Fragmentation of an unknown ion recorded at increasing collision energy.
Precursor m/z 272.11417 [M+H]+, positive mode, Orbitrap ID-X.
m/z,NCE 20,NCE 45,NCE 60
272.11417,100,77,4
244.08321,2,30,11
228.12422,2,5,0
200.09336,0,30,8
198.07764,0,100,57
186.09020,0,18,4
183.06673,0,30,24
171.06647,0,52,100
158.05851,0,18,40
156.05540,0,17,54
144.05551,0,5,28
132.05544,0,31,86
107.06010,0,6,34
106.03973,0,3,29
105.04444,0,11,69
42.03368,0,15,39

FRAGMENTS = 244.08321 C11H10N5O2+, 200.09336 C10H10N5+, 198.07764 C10H8N5+, 183.06673 C10H7N4+, 107.06010 C6H7N2+
FORMULA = C13H13N5O2
SMILES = CCn1ncc(-c2ccnc3cc(C(=O)O)nn23)c1C
